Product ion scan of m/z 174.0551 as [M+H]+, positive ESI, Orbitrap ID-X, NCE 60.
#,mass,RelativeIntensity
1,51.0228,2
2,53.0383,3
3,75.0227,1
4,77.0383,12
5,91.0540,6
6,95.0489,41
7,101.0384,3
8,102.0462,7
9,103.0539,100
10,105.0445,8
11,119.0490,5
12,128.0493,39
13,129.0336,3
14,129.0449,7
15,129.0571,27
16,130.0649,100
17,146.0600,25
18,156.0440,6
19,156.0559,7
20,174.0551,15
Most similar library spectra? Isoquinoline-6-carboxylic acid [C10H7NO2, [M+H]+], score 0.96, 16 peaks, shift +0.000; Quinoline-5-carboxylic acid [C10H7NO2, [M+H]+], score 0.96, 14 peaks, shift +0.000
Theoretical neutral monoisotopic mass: 173.0477
Formula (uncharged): C10H7NO2
Neutral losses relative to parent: CO2 (carbon dioxide) to 130.0649; CH2O2 (formic acid (or H2O + CO)) to 128.0493
What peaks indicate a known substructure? 77.0383 = phenyl
Which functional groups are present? carboxylic acid, benzene ring, pyridine
Structure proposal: c1cc2c(C(=O)O)cccc2cn1
Any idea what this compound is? Isoquinoline-5-carboxylic acid
